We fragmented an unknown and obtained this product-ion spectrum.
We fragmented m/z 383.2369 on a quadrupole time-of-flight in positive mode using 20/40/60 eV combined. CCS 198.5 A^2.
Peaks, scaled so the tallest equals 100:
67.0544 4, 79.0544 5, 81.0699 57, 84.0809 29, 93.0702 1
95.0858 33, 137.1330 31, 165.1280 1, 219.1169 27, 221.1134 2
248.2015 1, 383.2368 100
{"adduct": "[M+H]+", "formula": "C20H34N2O3S", "smiles": "O=C(C1CCC2CCCCC2C1)N1CCC(N2CCS(=O)(=O)CC2)CC1", "name": "4-[1-(decahydronaphthalene-2-carbonyl)piperidin-4-yl]-1lambda6-thiomorpholine-1,1-dione"}
